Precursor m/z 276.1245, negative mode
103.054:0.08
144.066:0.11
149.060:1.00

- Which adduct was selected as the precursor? [M-H]-
- Determine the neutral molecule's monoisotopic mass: 277.1314
- Elemental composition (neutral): C15H19NO4
- Give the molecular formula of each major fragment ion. 144.066 C6H10NO3-; 103.054 C8H7-
- Note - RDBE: 7
- Assigned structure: O=C(O)CC1CN(C(=O)CCc2ccccc2)CCO1
- MS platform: Bruker timsTOF Pro 2
- CE: 40 eV
- CCS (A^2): 176.7
